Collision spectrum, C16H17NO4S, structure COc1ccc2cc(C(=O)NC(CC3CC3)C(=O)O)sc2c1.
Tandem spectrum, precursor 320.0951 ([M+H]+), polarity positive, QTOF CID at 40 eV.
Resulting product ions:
# +++, >30%
163.0216 [C9H7OS+] 191.0168 [C10H7O2S+]
# ++, 5-30%
119.0496
